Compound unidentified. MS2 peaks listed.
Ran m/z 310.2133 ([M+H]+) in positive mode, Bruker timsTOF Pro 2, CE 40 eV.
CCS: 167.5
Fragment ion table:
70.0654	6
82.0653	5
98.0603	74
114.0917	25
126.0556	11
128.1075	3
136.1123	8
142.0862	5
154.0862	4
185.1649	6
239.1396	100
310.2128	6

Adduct [M+H]+ -> M = 310.2133 - 1.0073 = 309.2060 Da
Got 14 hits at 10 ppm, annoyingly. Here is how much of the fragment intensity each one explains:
C9H27N9OS +0.3 ppm, 86%
C16H27N3O3 +2.5 ppm, 100%
C11H28ClN7O +5.3 ppm, 58%
Looks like C16H27N3O3 is the answer: fragments fit, +2.5 ppm, RDBE 5.
Explained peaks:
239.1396 C12H19N2O3+, loss of pyrrolidine (C4H9N)
185.1649 C10H21N2O+, loss of C6H7NO2
142.0862 C7H12NO2+, loss of C9H16N2O
136.1123 C9H14N+, loss of C7H14N2O3
126.0556 C6H8NO2+, loss of C10H20N2O
114.0917 C6H12NO+, loss of C10H16N2O2
98.0603 C5H8NO+, loss of C11H20N2O2
82.0653 C5H8N+, loss of C11H20N2O3
70.0654 C4H8N+, loss of C12H20N2O3; pyrrolinium (proline/pyrrolidine immonium)
Fragmentation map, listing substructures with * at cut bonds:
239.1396 *CC1CC(OC)CN1C(=O)CN1CCCC1=O
185.1649 *N1CC(OC)CC1CN1CCCC1
126.0556 *C(=O)CN1CCCC1=O
114.0917 *CC1CC(OC)CN1*
The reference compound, COC1CC(CN2CCCC2)N(C(=O)CN2CCCC2=O)C1, has the formula C16H27N3O3.
